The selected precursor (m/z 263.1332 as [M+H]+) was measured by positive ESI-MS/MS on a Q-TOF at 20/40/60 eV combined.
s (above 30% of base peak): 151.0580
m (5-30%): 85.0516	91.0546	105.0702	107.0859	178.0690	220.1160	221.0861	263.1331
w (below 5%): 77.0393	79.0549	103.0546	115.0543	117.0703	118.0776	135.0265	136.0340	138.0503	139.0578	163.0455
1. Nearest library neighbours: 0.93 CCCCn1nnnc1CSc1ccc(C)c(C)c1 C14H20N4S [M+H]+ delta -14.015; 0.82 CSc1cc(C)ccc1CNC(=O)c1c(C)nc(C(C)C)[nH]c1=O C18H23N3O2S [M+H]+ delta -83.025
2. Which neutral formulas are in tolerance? C14H24Cl2 (+1.6 ppm), C7H17F3N4O3 (+2.5 ppm), C13H18N4S (+2.7 ppm); 13 CHNOPSFCl formulas within 10 ppm
3. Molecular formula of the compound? C13H18N4S
4. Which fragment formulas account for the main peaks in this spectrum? 221.0861 C10H13N4S+, 151.0580 C9H11S+, 135.0265 C8H7S+, 107.0859 C8H11+, 105.0702 C8H9+, 91.0546 C7H7+, 85.0516 C2H5N4+, 77.0393 C6H5+
5. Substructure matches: thioether, benzene ring
6. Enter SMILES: CCCn1nnnc1CSc1cc(C)ccc1C
7. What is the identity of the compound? 5-{[(2,5-dimethylphenyl)sulfanyl]methyl}-1-propyl-1H-1,2,3,4-tetrazole
